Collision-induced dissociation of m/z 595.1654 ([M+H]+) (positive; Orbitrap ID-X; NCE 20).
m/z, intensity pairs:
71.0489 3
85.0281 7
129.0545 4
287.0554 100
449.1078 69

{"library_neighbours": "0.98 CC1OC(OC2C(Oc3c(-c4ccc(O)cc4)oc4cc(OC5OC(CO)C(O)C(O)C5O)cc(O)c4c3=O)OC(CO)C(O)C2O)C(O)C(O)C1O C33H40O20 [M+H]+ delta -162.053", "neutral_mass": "594.1585", "formula": "C27H30O15", "rdbe": "13", "np_class": "Shikimates and Phenylpropanoids / Flavonoids / Flavones", "name": "Luteolin 7-rutinoside", "smiles": "CC1OC(OCC2OC(Oc3cc(O)c4c(=O)cc(-c5ccc(O)c(O)c5)oc4c3)C(O)C(O)C2O)C(O)C(O)C1O", "reported_from": "Mentha x piperita, Cynara cardunculus, among others"}
